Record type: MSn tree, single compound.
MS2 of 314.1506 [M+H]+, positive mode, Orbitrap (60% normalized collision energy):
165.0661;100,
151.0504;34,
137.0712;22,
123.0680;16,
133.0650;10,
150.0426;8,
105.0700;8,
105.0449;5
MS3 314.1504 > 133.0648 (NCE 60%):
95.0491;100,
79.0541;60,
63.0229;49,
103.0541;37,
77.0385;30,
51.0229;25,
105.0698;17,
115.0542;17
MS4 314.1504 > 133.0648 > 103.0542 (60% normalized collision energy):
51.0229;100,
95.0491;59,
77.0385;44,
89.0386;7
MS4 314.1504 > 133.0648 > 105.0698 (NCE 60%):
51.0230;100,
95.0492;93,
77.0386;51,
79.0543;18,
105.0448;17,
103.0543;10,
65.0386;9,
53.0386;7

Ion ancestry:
C17H20N3O3+ -(C8H11N3O2)-> C9H9O+ -(CH2O)-> C8H7+
C17H20N3O3+ -(C8H11N3O2)-> C9H9O+ -(CO)-> C8H9+
State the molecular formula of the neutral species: C17H19N3O3. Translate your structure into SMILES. COc1cc(CNC(=O)NC2c3ccccc3CC2O)ccn1.
